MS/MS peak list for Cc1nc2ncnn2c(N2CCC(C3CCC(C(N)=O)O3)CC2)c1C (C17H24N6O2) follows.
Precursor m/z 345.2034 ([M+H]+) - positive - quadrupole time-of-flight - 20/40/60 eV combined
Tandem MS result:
> 30 %: 345.2041 [C17H25N6O2+] / 176.0939 [C8H10N5+]
5–30 %: 164.0941 [C7H10N5+] / 109.0518
≤ 5 %: 300.1824 [C16H22N5O+] / 190.1100 [C9H12N5+] / 91.0553 [C7H7+] / 86.0606 [C4H8NO+]
CCS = 179.6
